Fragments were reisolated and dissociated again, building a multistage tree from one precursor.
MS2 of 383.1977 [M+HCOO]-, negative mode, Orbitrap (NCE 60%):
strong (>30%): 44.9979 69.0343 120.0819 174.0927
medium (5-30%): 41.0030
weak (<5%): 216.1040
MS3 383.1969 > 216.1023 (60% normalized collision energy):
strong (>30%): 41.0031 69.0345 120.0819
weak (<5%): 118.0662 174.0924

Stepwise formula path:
C22H27N2O4- -(C9H13NO2)-> C13H14NO2-
Question: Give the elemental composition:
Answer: C21H26N2O2
Question: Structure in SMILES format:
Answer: Cc1ccc(NC(=O)CCCC(=O)Nc2ccc(C)c(C)c2)cc1C
Question: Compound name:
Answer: N,N'-bis(3,4-dimethylphenyl)pentanediamide
